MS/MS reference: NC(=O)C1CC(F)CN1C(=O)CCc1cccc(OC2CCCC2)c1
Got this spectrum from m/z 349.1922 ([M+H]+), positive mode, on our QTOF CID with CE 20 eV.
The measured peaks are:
88.056|100.0 (C4H7FN+)
121.065|8.3 (C8H9O+)
133.078|18.1 (C5H10FN2O+)
149.060|64.7
216.102|11.0 (C13H14NO2+)
217.123|87.8
236.109|27.0 (C13H15FNO2+)
264.104|41.9 (C14H15FNO3+)
281.131|6.1 (C14H18FN2O3+)
284.165|3.5
304.171|50.1 (C18H23FNO2+)
332.167|90.1 (C19H23FNO3+)
349.192|2.6 (C19H26FN2O3+)
